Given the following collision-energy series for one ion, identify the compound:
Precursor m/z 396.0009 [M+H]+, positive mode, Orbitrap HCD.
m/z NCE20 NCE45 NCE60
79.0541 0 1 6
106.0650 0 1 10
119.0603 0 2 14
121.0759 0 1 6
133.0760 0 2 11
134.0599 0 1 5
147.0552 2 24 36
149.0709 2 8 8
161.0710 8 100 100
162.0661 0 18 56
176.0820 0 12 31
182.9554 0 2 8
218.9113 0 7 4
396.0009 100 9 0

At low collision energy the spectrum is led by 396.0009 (C15H15BrN3O3S+); at high energy, 161.0710 (C9H9N2O+) takes over.
- Dominant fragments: 176.0820 C9H10N3O+, 162.0661 C8H8N3O+, 161.0710 C9H9N2O+, 147.0552 C8H7N2O+, 133.0760 C8H9N2+, 119.0603 C7H7N2+
- Molecular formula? C15H14BrN3O3S
- Assigned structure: Cn1nccc1-c1ccc(CNS(=O)(=O)c2ccccc2Br)o1
